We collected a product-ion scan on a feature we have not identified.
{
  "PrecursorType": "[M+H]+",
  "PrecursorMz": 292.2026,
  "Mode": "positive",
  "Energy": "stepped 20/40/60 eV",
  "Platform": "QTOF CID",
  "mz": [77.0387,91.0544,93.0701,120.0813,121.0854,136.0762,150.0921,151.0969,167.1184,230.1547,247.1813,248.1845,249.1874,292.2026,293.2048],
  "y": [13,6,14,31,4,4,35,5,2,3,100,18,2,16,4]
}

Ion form [M+H]+; neutral M computed as 292.2026 - 1.0073 = 291.1953.
Within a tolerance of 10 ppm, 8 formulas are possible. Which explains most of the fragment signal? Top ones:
C9H25N9S -0.1 ppm, 6%
C16H25N3O2 +2.2 ppm, 88%
C11H26ClN7 +5.2 ppm, 14%
C9H22FN9O +7.5 ppm, 7%
Anyone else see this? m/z 247.1813 fits C15H23N2O+ from C16H25N3O2 but nothing from C11H26ClN7.
Best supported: C16H25N3O2, mass error +2.2 ppm, RDBE 6.
Consistent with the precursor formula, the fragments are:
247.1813 C15H23N2O+, loss of formamide (or NH3 + CO) (CH3NO)
150.0921 C9H12NO+, loss of C7H14N2O
120.0813 C8H10N+, loss of C8H16N2O2
93.0701 C7H9+, loss of C9H17N3O2
77.0387 C6H5+, loss of C10H21N3O2
Substructure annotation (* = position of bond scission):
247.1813 *C1(NCc2ncc(C)c(OC)c2C)CCCCC1
150.0921 *Cc1ncc(C)c(OC)c1C
120.0813 *Cc1ncc(C)c(*)c1C
Everything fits COc1c(C)cnc(CNC2(C(N)=O)CCCCC2)c1C, a C16H25N3O2 molecule.
